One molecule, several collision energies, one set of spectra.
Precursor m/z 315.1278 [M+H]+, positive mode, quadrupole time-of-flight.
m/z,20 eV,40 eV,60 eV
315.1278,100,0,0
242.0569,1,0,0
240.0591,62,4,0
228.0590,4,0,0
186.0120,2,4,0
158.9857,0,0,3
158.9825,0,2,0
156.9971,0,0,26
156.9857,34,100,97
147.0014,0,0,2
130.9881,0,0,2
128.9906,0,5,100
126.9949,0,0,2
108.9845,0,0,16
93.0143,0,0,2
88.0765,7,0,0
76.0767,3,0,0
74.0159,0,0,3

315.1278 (C15H21ClFN2O2+) is most intense at low collision energy but is overtaken by 128.9906 (C6H3ClF+) at high collision energy.
- Give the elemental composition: C15H20ClFN2O2
- What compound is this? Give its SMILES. NCCCOC1CCN(C(=O)c2cccc(F)c2Cl)CC1
